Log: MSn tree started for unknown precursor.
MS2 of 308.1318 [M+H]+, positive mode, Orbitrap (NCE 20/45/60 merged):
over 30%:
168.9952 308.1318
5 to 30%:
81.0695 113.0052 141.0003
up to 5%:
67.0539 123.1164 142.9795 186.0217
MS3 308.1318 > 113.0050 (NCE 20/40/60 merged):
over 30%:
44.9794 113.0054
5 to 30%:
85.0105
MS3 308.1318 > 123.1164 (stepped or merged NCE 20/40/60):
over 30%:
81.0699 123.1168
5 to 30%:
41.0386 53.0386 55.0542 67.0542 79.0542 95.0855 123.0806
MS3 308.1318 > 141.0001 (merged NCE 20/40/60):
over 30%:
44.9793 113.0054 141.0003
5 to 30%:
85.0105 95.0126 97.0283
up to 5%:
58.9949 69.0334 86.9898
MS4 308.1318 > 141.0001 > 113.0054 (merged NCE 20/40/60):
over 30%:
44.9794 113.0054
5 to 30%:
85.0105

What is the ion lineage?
C16H22NO3S+ -(C11H17NO2)-> C5H5OS+
C16H22NO3S+ -(C7H7NO3S)-> C9H15+
C16H22NO3S+ -(C10H17NO)-> C6H5O2S+ -(CO)-> C5H5OS+
Which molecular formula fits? C16H21NO3S. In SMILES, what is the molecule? CC1CC2CCCCC2N1C(=O)c1scc2c1OCCO2.
